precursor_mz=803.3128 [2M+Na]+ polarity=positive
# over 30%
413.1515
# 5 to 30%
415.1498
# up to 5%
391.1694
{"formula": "C20H26N2O4S", "precursor_ion": "C40H52N4NaO8S2+", "instrument": "Bruker timsTOF Pro 2", "collision_energy": "20 eV", "ccs": "270.9"}
